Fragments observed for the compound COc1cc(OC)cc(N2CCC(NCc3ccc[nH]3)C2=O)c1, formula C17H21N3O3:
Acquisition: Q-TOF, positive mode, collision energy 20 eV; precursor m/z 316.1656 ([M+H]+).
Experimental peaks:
80.0497 | 228; 166.0870 | 31; 178.0865 | 35; 221.1290 | 39; 237.1243 | 200; 249.1242 | 999
CCS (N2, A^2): 171.8
